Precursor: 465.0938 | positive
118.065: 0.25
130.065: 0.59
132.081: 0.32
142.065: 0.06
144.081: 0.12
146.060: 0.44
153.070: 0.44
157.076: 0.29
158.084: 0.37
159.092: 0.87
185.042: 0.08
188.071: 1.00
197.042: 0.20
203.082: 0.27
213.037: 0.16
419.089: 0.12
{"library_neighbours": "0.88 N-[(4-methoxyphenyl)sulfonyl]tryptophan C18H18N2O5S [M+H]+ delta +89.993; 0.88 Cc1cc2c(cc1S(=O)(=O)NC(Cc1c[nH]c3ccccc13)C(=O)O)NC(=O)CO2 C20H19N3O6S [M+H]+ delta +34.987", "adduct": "[M+H]+", "neutral_mass": "464.0864", "formula": "C24H20N2O4S2", "fragments": "188.071 C11H10NO2+; 159.092 C10H11N2+; 130.065 C9H8N+", "class": "Amino acids, peptides, and analogues", "smiles": "Cc1ccc(C#Cc2ccc(S(=O)(=O)NC(Cc3c[nH]c4ccccc34)C(=O)O)s2)cc1", "instrument": "Orbitrap ID-X", "collision_energy": "NCE 15/20/60 merged"}
